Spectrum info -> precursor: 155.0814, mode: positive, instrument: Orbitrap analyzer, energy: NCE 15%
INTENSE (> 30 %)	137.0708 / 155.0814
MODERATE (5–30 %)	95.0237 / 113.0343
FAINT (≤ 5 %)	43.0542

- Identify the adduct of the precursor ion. [M+H]+
- Formulas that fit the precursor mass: C7H10N2O2 (-0.7 ppm)
- Deduce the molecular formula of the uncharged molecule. C7H10N2O2
- Label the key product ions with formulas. 137.0708 C7H9N2O+; 113.0343 C4H5N2O2+; 95.0237 C4H3N2O+
- Name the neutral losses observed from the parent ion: H2O (water) to 137.0708, C3H6 (propene) to 113.0343
- Identify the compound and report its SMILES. CC(C)n1ccc(C(=O)O)n1
- Putative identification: 1-Isopropyl-1H-pyrazole-3-carboxylic acid
